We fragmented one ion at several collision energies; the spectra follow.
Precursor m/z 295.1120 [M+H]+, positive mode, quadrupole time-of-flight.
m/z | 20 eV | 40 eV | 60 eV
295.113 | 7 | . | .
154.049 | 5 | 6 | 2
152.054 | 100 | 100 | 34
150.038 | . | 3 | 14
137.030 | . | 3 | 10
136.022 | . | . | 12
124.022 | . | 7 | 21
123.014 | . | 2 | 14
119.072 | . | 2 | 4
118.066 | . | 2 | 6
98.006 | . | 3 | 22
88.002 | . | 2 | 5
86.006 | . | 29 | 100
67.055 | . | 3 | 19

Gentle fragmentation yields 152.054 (C8H10NS+) as the main ion, while stronger fragmentation makes 86.006 (C3H4NS+) the main ion.
FRAGMENTS	152.054 C8H10NS+; 150.038 C8H8NS+; 137.030 C7H7NS+; 136.022 C7H6NS+; 124.022 C6H6NS+; 123.014 C6H5NS+; 98.006 C4H4NS+; 86.006 C3H4NS+
FORMULA	C14H18N2O3S
SMILES	COC(=O)C1CC1C(=O)NC1(c2nccs2)CCCC1
